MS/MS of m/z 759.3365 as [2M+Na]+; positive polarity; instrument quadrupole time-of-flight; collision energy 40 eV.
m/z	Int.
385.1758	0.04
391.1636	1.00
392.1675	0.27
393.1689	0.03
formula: C21H24N2O4
precursor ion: C42H48N4NaO8+
fragments: 391.1636 C21H24N2NaO4+
